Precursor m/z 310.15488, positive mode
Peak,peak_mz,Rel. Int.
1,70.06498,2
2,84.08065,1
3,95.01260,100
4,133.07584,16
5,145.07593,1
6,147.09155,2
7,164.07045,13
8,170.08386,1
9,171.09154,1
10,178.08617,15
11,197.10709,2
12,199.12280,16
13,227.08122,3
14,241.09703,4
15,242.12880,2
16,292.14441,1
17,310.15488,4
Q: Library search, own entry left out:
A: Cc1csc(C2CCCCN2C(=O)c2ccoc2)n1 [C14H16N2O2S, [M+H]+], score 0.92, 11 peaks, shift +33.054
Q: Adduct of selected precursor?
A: [M+H]+
Q: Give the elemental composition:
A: C18H19N3O2
Q: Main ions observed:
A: 199.12280 C13H15N2+; 133.07584 C8H9N2+; 95.01260 C5H3O2+
Q: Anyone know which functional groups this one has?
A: amide; benzene ring; piperidine; furan; imidazole
Q: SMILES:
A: Cn1c(C2CCCCN2C(=O)c2ccco2)nc2ccccc21
Q: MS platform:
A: Orbitrap ID-X
Q: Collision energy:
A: 45% (normalized)
